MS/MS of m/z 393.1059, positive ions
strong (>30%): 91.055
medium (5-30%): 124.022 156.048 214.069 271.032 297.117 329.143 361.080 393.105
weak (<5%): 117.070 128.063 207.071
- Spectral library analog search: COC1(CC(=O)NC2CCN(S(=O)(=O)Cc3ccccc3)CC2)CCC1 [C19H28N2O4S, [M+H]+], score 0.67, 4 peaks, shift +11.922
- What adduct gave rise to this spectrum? [M+H]+
- Neutral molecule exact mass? 392.0977
- Formula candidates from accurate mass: C11H18Cl2N10O2 (-1.3 ppm), C17H20N4O3S2 (+2.4 ppm), C14H21F4O6P (-6.5 ppm); 188 CHNOPSFCl formulas within 10 ppm
- Formula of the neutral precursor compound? C17H20N4O3S2
- Which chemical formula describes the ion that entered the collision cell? C17H21N4O3S2+
- Peak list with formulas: 361.080 C16H17N4O2S2+, 156.048 C7H10NOS+, 124.022 C6H6NS+, 91.055 C7H7+
- Which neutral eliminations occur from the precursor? CH4O (methanol) to 361.080
- Which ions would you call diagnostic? 91.055 = benzyl/tropylium
- Structure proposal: COC(C)c1nc(CS(=O)(=O)c2nnc(C)n2Cc2ccccc2)cs1
- Instrument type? Bruker timsTOF Pro 2
- Energy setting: 20/40/60 eV combined
- Collision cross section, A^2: 265.3
